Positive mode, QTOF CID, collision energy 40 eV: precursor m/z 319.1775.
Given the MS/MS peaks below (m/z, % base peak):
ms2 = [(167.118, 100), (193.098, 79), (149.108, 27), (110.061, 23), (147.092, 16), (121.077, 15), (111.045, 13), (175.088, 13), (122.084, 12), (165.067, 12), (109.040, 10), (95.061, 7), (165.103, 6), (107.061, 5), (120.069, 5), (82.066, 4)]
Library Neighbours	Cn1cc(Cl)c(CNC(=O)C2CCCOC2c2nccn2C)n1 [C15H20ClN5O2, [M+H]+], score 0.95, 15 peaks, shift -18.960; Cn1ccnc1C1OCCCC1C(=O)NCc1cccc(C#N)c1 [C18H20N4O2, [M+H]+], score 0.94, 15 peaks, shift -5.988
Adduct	[M+H]+
Formula	C16H22N4O3
Fragments	193.098 C10H13N2O2+, 167.118 C9H15N2O+, 149.108 C9H13N2+, 147.092 C9H11N2+, 110.061 C6H8NO+
Groups	amide; imidazole
Smiles	CCc1ncc(CNC(=O)C2CCCOC2c2nccn2C)o1
